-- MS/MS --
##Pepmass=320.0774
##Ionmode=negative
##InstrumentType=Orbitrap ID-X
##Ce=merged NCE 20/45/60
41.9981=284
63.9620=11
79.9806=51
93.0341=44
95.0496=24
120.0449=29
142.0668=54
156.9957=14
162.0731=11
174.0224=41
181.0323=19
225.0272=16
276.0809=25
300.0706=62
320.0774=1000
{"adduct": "[M-H]-", "neutral_mass": "321.0846", "precursor_ion": "C13H16F2NO4S-", "fragments": "300.0706 C13H15FNO4S-; 174.0224 C6H8NO3S-; 93.0341 C6H5O-; 79.9806 H2NO2S-; 41.9981 CNO-", "neutral_losses": "FH (hydrogen fluoride) to 300.0706", "diagnostic_ions": "41.9981 = cyanate", "formula": "C13H17F2NO4S", "rdbe": "5", "groups": "amide; sulfonamide; furan", "smiles": "Cc1cc(S(=O)(=O)NC(=O)C2CCCC(F)(F)C2)c(C)o1"}
